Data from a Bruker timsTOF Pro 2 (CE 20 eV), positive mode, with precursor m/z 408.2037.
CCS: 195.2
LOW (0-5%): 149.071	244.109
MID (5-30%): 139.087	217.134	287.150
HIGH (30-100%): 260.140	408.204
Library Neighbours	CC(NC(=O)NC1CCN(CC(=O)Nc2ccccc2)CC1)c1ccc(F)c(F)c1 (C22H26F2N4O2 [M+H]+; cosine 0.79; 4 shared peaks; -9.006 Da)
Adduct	[M+H]+
Formula	C22H25N5O3
Precursor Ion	C22H26N5O3+
Smiles	COc1cccc(-c2noc(NC3CCN(CC(=O)Nc4ccccc4)CC3)n2)c1
